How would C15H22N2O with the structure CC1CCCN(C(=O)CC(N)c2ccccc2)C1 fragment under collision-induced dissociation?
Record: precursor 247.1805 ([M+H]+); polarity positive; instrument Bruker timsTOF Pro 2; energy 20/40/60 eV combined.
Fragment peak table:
strong (>30%): 126.092
medium (5-30%): 83.086 84.082 98.097 106.066 142.123 230.155
weak (<5%): 79.055 247.181
